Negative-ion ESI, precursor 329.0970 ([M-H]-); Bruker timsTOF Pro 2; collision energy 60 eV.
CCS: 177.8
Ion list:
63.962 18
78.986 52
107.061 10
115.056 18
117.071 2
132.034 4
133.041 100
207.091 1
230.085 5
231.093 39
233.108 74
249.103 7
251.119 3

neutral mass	330.1038
precursor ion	C17H17N2O3S-
fragments	249.103 C16H13N2O-, 233.108 C16H13N2-, 231.093 C16H11N2-, 133.041 C7H5N2O-, 115.056 C9H7-, 107.061 C6H7N2-, 78.986 CH3O2S-, 63.962 O2S-
formula	C17H18N2O3S
rdbe	10
smiles	C1Cc2cccc(C(=O)Nc3ccccc3NS(C)(=O)=O)c2C1
